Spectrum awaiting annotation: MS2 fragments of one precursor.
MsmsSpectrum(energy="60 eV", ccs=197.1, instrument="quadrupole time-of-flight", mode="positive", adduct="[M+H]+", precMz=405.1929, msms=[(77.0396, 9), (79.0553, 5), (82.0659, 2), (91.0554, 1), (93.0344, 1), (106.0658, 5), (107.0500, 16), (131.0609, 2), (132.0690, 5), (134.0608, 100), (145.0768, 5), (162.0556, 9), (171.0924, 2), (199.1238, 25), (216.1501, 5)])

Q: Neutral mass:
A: 404.1848
Q: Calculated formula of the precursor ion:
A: C23H25N4O3+
Q: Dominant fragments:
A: 199.1238 C13H15N2+; 162.0556 C9H8NO2+; 134.0608 C8H8NO+; 107.0500 C7H7O+; 77.0396 C6H5+
Q: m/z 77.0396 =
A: C6H5+
Q: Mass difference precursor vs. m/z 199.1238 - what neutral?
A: C10H10N2O3
Q: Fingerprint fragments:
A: 77.0396 = phenyl
Q: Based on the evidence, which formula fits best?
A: C23H24N4O3
Q: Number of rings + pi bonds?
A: 14
Q: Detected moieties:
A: amide; lactam; benzene ring; piperidine; imidazole
Q: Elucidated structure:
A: O=C(CN1C(=O)COc2ccccc21)N1CCC(Cc2nc3ccccc3[nH]2)CC1
